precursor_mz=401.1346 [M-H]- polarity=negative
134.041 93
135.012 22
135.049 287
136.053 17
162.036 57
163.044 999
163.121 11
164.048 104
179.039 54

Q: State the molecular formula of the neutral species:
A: C21H23FN2O3S
Q: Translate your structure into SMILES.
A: Cc1cccc(C2CCCN2S(=O)(=O)c2cc3c(cc2F)NC(=O)CC3)c1C
Q: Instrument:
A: Bruker timsTOF Pro 2
Q: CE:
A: 60 eV
Q: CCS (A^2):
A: 194.5
